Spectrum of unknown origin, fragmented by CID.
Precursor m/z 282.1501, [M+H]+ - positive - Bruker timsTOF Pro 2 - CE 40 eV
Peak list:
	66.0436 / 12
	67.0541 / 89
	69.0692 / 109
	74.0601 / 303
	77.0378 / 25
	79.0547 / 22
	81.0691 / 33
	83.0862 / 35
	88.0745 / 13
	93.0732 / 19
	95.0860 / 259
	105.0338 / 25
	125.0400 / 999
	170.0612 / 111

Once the [M+H]+ adduct is accounted for, M = 282.1501 - 1.0073 = 281.1428 Da.
formula_candidates=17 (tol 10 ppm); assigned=C15H20FNO3; error=+0.4 ppm; rdbe=6
Fragment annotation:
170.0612 C8H9FNO2+, loss of C7H12O
125.0400 C7H6FO+, loss of C8H15NO2
95.0860 C7H11+, loss of C8H10FNO3
74.0601 C3H8NO+, loss of C12H13FO2
69.0692 C5H9+, loss of C10H12FNO3
Fragment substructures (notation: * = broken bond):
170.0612 *NC(=O)Cc1ccc(O)c(F)c1
125.0400 *Cc1ccc(O)c(F)c1
Result: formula C15H20FNO3, SMILES C1(C)(C)CC(NC(=O)Cc2ccc(O)c(F)c2)CCO1
